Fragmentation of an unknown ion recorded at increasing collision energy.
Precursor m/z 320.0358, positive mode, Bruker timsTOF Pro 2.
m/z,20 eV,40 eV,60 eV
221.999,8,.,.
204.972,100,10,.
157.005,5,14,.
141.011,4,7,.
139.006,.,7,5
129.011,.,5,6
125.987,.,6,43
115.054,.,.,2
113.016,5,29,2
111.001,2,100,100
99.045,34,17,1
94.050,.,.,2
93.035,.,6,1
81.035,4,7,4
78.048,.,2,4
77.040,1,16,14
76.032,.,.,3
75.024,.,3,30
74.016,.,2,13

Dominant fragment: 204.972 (C7H6ClO3S+) at low energy, 111.001 (C6H4Cl+) at high energy.
Adduct	[M+H]+
Formula	C12H14ClNO5S
Smiles	COc1ccc(Cl)cc1S(=O)(=O)NC1CC(C(=O)O)C1
